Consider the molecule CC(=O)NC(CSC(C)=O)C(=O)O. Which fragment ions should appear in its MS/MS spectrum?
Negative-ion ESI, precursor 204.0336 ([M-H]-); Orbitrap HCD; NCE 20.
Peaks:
mass,abundance,label
59.013,8,C2H3O2-
74.991,100,C2H3OS-
84.045,2,C4H6NO-
100.022,7,C4H6NS-
110.025,2,C5H4NO2-
162.023,9,C5H8NO3S-
